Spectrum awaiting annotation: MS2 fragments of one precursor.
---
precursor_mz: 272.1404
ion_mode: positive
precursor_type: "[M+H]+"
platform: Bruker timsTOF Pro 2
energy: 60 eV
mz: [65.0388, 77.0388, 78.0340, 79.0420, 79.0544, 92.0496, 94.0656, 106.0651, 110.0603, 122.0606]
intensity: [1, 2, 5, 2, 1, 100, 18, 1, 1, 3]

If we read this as [M+H]+, the neutral should be 272.1404 - 1.0073 = 271.1331 Da.
19 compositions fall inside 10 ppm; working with C15H17N3O2 (+3.9 ppm; RDBE 9).
Fragment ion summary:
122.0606 C7H8NO+, loss of C8H10N2O
94.0656 C6H8N+, loss of C9H10N2O2
92.0496 C6H6N+, loss of C9H12N2O2
78.0340 C5H4N+, loss of C10H14N2O2
So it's COc1ncccc1CNC(C(N)=O)c1ccccc1, which fits C15H17N3O2.
